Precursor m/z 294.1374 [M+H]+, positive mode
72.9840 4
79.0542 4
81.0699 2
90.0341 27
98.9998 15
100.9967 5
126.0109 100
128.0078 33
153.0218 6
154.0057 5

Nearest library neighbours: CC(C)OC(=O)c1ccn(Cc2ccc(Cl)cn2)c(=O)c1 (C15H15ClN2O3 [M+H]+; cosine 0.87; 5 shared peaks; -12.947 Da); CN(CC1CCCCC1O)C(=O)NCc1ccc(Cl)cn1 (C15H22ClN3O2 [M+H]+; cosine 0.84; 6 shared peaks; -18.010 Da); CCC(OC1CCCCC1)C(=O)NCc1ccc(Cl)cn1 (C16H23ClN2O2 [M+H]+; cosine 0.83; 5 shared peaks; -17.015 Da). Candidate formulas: C11H21FN3O3P (-1.1 ppm), C15H20ClN3O (+2.2 ppm), C13H16FN5O2 (+4.5 ppm), C10H20ClF4N3 (+6.6 ppm), C8H14F3N9 (-7.9 ppm); 24 CHNOPSFCl formulas within 10 ppm. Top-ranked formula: C15H20ClN3O. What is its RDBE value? 7. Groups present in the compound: amide, secondary amine, pyridine, aryl chloride. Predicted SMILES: O=C(Cc1ccc(Cl)cn1)N1CCNCCC12CCC2. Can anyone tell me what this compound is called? 2-(5-chloropyridin-2-yl)-1-{5,8-diazaspiro[3.6]decan-5-yl}ethan-1-one. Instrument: Bruker timsTOF Pro 2. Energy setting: 60 eV. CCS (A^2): 165.1.
